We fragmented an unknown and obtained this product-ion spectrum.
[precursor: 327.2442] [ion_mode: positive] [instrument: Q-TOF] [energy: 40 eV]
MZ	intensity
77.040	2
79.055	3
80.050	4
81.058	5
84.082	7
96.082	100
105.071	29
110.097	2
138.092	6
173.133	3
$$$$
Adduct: [M+H]+
Neutral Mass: 326.2358
Formula: C21H30N2O
Groups: amide; secondary amine; benzene ring; piperidine
Smiles: C1CCC(CNC(=O)C2CC23CCCNC3)(c2cccc(C)c2)C1
